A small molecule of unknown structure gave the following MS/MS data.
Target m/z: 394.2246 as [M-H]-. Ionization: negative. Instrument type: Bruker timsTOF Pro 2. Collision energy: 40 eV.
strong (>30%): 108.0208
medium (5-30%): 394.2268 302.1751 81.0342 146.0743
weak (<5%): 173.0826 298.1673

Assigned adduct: [M-H]-. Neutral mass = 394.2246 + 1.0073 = 395.2319 Da.
Of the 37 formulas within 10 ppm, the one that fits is C22H29N5O2 (-0.6 ppm, RDBE 11).
The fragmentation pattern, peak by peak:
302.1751 C16H22N4O2-, loss of C6H6N
298.1673 C16H20N5O-, loss of C6H8O
173.0826 C9H9N4-, loss of C13H19NO2
146.0743 C8H8N3-, loss of C14H20N2O2
108.0208 C4H2N3O-, loss of C18H26N2O
81.0342 C5H5O-, loss of C17H23N5O
These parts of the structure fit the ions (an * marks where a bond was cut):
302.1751 *n1cc(NC(=O)C2CCC(NC(=O)C3CCCC3)CC2)cn1
298.1673 *NC1CCC(C(=O)Nc2cnn(Cc3ccccn3)c2)CC1
173.0826 *Nc1cnn(Cc2ccccn2)c1
108.0208 *C(=O)Nc1cnn(*)c1
Our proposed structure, C1CCCC1C(=O)NC1CCC(C(=O)Nc2cnn(Cc3ccccn3)c2)CC1, matches the formula C22H29N5O2.
